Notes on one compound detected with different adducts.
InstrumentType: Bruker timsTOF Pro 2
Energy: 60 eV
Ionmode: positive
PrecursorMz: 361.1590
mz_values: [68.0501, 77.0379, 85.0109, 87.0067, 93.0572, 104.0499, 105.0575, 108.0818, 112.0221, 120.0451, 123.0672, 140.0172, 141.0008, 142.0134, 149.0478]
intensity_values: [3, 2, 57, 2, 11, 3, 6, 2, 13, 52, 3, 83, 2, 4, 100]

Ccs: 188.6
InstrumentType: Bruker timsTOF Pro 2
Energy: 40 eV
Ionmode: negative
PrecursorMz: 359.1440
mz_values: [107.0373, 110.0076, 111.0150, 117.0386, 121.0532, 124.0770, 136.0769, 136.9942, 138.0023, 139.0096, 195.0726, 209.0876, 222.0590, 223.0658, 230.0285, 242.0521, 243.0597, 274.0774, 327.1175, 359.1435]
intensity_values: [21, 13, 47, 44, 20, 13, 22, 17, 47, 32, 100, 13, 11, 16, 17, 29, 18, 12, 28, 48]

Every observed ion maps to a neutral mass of 360.1517 from 361.1590 as [M+H]+; 360.1513 from 359.1440 as [M-H]-.
{"formula": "C19H24N2O3S", "fragments": "from the [M-H]- precursor, 242.0521 C13H10N2OS-; 195.0726 C10H13NOS-; 139.0096 C6H5NOS-; 138.0023 C6H4NOS-; 111.0150 C5H5NS-", "smiles": "COc1ccccc1N(C)C(=O)c1sc(NC(=O)C(C)(C)C)cc1C", "name": "5-(2,2-dimethylpropanamido)-N-(2-methoxyphenyl)-N,3-dimethylthiophene-2-carboxamide"}
